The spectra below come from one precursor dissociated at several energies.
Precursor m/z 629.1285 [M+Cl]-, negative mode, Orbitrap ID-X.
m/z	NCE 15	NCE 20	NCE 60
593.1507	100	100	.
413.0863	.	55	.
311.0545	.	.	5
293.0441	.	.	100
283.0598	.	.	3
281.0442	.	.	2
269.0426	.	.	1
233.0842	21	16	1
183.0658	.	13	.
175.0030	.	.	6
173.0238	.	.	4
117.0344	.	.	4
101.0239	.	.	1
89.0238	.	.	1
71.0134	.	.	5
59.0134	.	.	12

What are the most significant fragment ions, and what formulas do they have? 593.1507 C27H29O15-; 59.0134 C2H3O2-. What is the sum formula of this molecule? C27H30O15. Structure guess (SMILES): O=c1cc(-c2ccc(O)cc2)oc2c(C3OC(CO)C(O)C(O)C3O)c(O)c(C3OC(CO)C(O)C(O)C3O)c(O)c12. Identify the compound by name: Vicenin 2.
